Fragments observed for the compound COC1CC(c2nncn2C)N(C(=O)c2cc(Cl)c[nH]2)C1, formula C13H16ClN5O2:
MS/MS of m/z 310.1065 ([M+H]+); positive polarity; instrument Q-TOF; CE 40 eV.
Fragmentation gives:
84.0563[100.0],100.0761[96.7],68.0503[28.5],127.9898[2.8],110.0720[2.1]
CCS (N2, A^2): 174.9
